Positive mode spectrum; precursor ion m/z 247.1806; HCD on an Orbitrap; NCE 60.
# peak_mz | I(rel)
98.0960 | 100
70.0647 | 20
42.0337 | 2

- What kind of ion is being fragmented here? [M+H]+
- Which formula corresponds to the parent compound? C15H22N2O
- The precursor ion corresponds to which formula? C15H23N2O+
- Fragment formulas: 98.0960 C6H12N+; 70.0647 C4H8N+
- State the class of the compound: Organoheterocyclic compounds > Piperidines > Piperidinecarboxylic acids and derivatives
- Substance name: mepivacaine
- Putative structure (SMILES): Cc1cccc(C)c1NC(=O)C1CCCCN1C
